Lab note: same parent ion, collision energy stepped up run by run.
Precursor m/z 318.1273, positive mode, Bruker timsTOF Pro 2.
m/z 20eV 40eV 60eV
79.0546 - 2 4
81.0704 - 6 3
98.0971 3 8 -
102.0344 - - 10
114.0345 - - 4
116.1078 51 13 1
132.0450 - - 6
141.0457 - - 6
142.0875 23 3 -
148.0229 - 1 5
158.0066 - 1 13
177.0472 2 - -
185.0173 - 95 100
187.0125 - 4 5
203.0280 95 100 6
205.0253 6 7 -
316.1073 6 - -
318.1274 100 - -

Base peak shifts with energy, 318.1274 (C16H20N3O2S+) first, then 185.0173 (C10H5N2S+) at the top of the ramp.
Adduct: [M+H]+. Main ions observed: 203.0280 C10H7N2OS+; 185.0173 C10H5N2S+; 158.0066 C9H4NS+; 142.0875 C7H12NO2+; 116.1078 C6H14NO+. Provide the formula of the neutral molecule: C16H19N3O2S. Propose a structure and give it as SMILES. O=C(Nc1csnc1-c1ccccc1)N1CCC(CO)CC1.
